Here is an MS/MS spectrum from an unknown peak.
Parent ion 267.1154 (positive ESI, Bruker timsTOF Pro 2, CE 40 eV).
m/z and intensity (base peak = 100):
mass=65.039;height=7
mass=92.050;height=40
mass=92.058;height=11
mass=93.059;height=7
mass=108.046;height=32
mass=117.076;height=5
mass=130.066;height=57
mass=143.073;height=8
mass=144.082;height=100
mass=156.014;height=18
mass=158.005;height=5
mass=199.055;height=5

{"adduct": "[M+H]+", "formula": "C13H18N2O2S", "smiles": "CC#CCNc1ccc(S(=O)(=O)NC(C)C)cc1", "name": "4-[(but-2-yn-1-yl)amino]-N-(propan-2-yl)benzene-1-sulfonamide"}
